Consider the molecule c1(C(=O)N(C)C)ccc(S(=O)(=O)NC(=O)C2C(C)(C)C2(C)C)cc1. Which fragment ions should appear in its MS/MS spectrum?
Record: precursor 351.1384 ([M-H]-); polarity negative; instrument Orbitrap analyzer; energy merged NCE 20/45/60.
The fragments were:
+++ above 30% of base peak: 163.0873, 164.0712, 227.0491 [C9H11N2O3S-], 351.1384 [C17H23N2O4S-]
++ 5-30%: 148.0639
+ below 5%: 41.9981 [CNO-], 91.0424, 119.0375, 120.0215, 147.0561, 148.0404
